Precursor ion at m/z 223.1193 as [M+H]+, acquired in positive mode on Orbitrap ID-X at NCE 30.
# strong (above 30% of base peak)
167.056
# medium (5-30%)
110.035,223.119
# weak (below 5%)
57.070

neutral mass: 222.1117
formula: C10H14N4O2
diagnostic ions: 57.070 = butyl cation
rdbe: 6
smiles: CC(C)Cn1c(=O)n(C)c(=O)c2[nH]cnc21
name: 3-Isobutyl-1-methylxanthine
